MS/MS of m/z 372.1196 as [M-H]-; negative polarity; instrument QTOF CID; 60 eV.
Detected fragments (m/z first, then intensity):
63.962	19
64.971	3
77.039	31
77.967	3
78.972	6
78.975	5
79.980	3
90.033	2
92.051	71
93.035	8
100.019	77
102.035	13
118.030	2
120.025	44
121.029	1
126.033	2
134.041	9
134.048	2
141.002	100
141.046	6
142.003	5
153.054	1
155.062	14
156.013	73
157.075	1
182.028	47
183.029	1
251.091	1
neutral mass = 373.1260
fragments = 156.013 C6H6NO2S-, 141.002 C6H5O2S-, 100.019 C7H2N-
formula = C19H20FN3O2S
rdbe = 11
groups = tertiary amine, nitrile, sulfonamide, benzene ring, piperidine, aryl fluoride
smiles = N#Cc1ccc(CN2CCC(NS(=O)(=O)c3ccccc3)CC2)c(F)c1
